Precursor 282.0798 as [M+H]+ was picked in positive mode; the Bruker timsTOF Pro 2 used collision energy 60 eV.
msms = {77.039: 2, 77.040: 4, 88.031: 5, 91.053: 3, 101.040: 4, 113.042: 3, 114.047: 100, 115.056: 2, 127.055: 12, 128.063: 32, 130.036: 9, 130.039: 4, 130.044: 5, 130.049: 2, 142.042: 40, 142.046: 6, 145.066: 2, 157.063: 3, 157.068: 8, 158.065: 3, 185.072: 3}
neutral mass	281.0722
formula	C13H15NO4S
precursor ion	C13H16NO4S+
smiles	COc1ccc2cc(S(=O)(=O)NCCO)ccc2c1
